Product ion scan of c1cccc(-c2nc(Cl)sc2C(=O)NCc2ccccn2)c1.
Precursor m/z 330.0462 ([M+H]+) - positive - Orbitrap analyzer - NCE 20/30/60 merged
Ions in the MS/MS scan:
Dominant [>30%]:
221.978 [C10H5ClNOS+],330.046 [C16H13ClN3OS+]
Intermediate [5-30%]:
161.005,133.010,159.014 [C9H5NS+],193.983 [C9H5ClNS+],312.036 [C16H11ClN3S+],110.060
